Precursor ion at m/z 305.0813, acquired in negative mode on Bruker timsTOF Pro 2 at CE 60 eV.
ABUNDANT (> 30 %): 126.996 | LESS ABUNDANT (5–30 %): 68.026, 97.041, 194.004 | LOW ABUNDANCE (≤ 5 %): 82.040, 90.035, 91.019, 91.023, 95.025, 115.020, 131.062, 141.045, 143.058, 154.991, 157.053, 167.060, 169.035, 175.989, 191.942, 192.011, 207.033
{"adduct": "[M-H]-", "neutral_mass": "306.0884", "formula": "C14H15ClN4O2", "rdbe": "9", "smiles": "O=C(Cn1ccnn1)NC1CCCOc2c(Cl)cccc21", "name": "N-(9-chloro-2,3,4,5-tetrahydro-1-benzoxepin-5-yl)-2-(1H-1,2,3-triazol-1-yl)acetamide"}
